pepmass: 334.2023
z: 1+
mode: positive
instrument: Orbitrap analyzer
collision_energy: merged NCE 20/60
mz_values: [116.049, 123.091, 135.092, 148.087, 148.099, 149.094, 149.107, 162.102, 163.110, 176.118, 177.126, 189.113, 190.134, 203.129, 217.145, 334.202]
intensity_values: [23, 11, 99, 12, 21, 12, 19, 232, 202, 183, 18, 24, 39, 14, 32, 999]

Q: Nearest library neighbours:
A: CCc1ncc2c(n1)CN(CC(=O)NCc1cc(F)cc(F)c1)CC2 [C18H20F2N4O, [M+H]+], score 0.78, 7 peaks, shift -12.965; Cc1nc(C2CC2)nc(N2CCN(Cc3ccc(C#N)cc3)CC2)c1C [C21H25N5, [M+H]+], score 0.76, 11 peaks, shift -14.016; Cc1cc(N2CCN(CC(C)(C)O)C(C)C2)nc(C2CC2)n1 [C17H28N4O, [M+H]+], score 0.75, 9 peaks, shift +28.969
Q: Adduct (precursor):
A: [M+H]+
Q: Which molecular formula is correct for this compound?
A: C20H23N5
Q: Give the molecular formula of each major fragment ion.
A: 190.134 C11H16N3+; 176.118 C10H14N3+; 163.110 C9H13N3+; 162.102 C9H12N3+; 135.092 C8H11N2+
Q: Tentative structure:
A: Cc1nc2c(c(N3CCN(Cc4ccc(C#N)cc4)CC3)n1)CCC2
